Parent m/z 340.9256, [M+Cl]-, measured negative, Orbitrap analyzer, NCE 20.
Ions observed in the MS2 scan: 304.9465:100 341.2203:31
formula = C13H8BrClN2
smiles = c1c(Cl)ccc2nc(-c3cccc(Br)c3)[nH]c12
